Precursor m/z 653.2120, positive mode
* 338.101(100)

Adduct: [2M+Na]+
Formula: C17H17NO5
Fragments: 338.101 C17H17NNaO5+
Instrument: Bruker timsTOF Pro 2
Collision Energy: 20/40/60 eV combined
Ccs: 248.7
